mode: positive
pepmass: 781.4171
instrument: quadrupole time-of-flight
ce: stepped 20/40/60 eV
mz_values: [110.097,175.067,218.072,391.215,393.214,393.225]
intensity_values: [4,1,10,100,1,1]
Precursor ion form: [2M+H]+. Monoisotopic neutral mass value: 390.2067. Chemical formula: C20H27FN4O3. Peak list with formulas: 218.072 C11H9FN3O+, 110.097 C7H12N+. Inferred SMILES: CCOC1CC(O)(CNC(=O)NCc2ccc(-n3ccnc3)c(F)c2)C1(C)C.
